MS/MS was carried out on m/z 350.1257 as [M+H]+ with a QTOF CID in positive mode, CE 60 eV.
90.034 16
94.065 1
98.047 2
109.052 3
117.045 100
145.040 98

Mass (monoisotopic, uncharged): 349.1175. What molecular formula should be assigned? C18H15N5O3. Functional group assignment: amide; benzene ring; imidazole. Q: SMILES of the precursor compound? Cc1nnc(COc2ccc(NC(=O)c3ccc4[nH]cnc4c3)cc2)o1.
